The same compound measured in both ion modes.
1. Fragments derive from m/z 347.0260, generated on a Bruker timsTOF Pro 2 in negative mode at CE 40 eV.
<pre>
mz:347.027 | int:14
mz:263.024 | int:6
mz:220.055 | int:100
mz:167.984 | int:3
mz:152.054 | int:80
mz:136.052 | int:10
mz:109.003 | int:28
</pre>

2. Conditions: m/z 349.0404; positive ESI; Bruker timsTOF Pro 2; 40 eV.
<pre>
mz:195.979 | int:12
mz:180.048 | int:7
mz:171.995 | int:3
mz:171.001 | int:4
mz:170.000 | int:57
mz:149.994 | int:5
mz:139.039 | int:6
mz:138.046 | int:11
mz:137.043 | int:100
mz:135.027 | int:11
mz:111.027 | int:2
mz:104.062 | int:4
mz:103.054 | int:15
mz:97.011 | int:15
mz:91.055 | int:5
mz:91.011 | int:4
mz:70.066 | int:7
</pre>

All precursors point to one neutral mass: 348.0333 from 347.0260 as [M-H]-; 348.0331 from 349.0404 as [M+H]+.
What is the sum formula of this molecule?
C12H11F3N4OS2
Fragmentation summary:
from the [M-H]- precursor, 152.054 C8H10NS-
Inferred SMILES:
O=C(Nc1nnc(C(F)(F)F)s1)N1CCCC1c1cccs1
